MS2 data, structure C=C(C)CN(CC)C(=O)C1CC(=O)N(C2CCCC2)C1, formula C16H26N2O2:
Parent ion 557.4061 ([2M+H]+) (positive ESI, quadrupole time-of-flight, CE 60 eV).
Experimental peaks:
84.045:25[C4H6NO+] 98.097:999[C6H12N+] 100.112:323[C6H14N+] 154.124:118[C9H16NO+] 164.109:29 182.118:331[C10H16NO2+] 211.145:307[C11H19N2O2+]
CCS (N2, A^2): 244.0
